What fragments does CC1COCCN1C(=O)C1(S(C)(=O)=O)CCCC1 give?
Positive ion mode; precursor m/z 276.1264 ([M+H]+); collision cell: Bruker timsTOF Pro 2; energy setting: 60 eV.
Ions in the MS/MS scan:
strong (>30%): 85.065 [C5H9O+] 95.050 [C6H7O+] 111.069 [C6H9NO+] 138.091 [C8H12NO+]
medium (5-30%): 67.055 [C5H7+] 81.058 [C5H7N+] 100.076 [C5H10NO+] 102.092 [C5H12NO+]
